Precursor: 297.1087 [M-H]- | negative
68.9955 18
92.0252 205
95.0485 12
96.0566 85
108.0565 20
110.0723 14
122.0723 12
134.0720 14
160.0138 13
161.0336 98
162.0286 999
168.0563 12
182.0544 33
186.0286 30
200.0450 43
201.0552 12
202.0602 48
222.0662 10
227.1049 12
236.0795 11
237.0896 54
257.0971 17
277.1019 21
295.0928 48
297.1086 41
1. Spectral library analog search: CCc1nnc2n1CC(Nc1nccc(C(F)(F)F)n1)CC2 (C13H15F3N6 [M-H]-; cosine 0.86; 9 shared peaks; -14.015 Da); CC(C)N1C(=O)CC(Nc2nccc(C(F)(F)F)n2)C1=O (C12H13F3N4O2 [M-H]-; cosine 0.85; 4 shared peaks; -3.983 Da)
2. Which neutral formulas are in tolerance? C12H13F3N6 (+2.0 ppm), C11H18ClF3N4 (-4.1 ppm), C12H21F2O4P (+4.8 ppm), C17H18N2OS (+6.7 ppm), C11H23O7P (-7.3 ppm); 35 CHNOPSFCl formulas within 10 ppm
3. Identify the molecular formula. C12H13F3N6
4. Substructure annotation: pyrimidine, trifluoromethyl
5. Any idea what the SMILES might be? Cc1nnc2n1CC(Nc1nccc(C(F)(F)F)n1)CC2
6. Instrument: Bruker timsTOF Pro 2
7. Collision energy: 40 eV
8. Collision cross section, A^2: 164.5
